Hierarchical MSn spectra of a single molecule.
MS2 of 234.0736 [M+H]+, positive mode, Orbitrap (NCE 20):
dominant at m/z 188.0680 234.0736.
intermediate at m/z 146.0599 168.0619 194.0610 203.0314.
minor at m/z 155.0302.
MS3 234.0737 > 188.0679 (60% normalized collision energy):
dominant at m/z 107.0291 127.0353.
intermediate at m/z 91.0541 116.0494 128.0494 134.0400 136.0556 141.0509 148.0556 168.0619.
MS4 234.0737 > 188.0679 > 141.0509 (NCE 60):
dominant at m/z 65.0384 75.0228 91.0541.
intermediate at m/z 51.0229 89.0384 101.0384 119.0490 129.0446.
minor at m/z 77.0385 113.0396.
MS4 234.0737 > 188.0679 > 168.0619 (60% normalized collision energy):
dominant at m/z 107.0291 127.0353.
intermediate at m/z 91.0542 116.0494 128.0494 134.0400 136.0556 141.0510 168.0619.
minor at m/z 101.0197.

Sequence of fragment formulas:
C10H11F3NO2+ -(CH2O2)-> C9H9F3N+ -(CH2FN)-> C8H7F2+
C10H11F3NO2+ -(CH2O2)-> C9H9F3N+ -(FH)-> C9H8F2N+
Q: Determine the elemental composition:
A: C10H10F3NO2
Q: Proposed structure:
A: CNC(C(=O)O)c1ccccc1C(F)(F)F
